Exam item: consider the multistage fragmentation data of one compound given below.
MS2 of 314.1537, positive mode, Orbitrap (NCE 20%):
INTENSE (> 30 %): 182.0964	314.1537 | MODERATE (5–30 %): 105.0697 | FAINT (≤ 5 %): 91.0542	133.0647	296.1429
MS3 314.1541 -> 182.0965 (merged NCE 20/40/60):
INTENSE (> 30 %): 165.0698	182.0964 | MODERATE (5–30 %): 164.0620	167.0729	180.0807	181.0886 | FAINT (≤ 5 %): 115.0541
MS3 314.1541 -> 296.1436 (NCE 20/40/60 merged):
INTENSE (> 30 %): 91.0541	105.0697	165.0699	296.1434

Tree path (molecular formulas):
C22H20NO+ -(C9H8O)-> C13H12N+
C22H20NO+ -(H2O)-> C22H18N+
Q: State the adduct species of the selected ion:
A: [M+H]+
Q: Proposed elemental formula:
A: C22H19NO
Q: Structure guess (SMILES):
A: c1ccccc1CCC(=O)Nc1ccc2c(c1)Cc1ccccc1-2
